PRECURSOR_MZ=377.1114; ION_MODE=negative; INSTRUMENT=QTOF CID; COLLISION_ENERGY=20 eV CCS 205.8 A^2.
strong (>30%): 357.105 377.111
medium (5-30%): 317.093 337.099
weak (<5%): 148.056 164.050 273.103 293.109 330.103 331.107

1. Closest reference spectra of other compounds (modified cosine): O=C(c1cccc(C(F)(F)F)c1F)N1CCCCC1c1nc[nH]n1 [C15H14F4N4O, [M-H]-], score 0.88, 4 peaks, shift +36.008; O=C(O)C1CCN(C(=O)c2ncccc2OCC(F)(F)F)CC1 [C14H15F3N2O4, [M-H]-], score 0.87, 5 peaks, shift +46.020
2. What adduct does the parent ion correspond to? [M-H]-
3. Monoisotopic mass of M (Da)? 378.1191
4. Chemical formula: C19H17F3N2O3
5. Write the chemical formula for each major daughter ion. 357.105 C19H15F2N2O3-, 337.099 C19H14FN2O3-, 331.107 C18H14F3N2O-, 317.093 C19H13N2O3-, 148.056 C9H7FN-
6. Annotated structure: O=C(Nc1ccccc1CCC(F)(F)F)c1cccc(N2CCOC2=O)c1
